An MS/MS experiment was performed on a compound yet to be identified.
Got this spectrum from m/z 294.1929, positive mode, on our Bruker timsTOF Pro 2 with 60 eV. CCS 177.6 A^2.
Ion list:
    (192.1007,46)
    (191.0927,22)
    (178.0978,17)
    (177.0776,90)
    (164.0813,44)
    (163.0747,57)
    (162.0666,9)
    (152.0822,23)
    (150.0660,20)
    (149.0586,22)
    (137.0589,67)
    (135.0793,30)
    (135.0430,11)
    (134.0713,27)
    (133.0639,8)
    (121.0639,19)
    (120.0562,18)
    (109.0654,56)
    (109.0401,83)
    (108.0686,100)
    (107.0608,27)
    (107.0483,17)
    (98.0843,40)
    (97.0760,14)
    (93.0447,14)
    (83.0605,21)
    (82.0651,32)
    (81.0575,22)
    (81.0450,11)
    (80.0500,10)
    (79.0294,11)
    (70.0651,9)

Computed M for [M+H]+: 294.1929 - 1.0073 = 293.1856
9 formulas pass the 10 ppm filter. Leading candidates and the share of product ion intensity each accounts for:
C14H23N5O2 +1.5 ppm, 100%
C12H28N3O3P -4.1 ppm, 33%
C9H24ClN9 +4.4 ppm, 56%
C12H22F3N5 +9.9 ppm, 62%
Selected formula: C14H23N5O2 (error +1.5 ppm, RDBE 6).
With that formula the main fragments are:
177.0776 C8H9N4O+, loss of C6H15NO
164.0813 C8H10N3O+, loss of C6H14N2O
109.0401 C5H5N2O+, loss of C9H19N3O
108.0686 C6H8N2+, loss of C8H16N3O2
107.0608 C6H7N2+, loss of C8H17N3O2
98.0843 C5H10N2+, loss of C9H14N3O2
82.0651 C5H8N+, loss of C9H16N4O2
The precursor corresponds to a C14H23N5O2 species with structure N1(c2cncc(OC)n2)CCN(CC(=O)NCCC)CC1.
